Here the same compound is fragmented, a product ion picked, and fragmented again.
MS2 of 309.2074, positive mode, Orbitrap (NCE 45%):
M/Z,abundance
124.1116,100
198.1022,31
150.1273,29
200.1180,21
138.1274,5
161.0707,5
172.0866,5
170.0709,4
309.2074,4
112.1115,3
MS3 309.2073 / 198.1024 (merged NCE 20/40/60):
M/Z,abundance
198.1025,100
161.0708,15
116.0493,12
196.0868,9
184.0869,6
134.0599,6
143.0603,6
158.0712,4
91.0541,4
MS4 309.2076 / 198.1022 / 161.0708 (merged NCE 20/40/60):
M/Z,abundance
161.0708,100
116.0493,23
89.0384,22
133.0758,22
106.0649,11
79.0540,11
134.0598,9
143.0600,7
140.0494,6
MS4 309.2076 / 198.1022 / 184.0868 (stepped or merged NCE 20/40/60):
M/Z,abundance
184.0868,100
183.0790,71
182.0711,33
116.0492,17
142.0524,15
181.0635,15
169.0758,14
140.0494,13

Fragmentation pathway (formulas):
C19H25N4+, minus C7H13N gives C12H12N3+, minus CH2 gives C11H10N3+
Q: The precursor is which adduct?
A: [M+H]+
Q: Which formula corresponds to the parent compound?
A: C19H24N4
Q: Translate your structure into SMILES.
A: N#Cc1cc2c(nc1N1CC(N3CC4CCCC4C3)C1)CCC2
